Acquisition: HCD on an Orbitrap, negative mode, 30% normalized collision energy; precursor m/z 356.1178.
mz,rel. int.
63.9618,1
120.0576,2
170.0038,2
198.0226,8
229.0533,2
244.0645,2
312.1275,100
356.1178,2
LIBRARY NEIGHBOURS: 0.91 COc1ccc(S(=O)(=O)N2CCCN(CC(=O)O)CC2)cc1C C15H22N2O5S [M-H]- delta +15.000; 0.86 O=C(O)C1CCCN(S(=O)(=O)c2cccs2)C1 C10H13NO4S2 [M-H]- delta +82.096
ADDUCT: [M-H]-
FORMULA: C16H23NO6S
FRAGMENTS: 312.1275 C15H22NO4S-, 198.0226 C8H8NO3S-
SMILES: COCCOc1ccc(S(=O)(=O)N2CCCC(C(=O)O)C2)cc1C
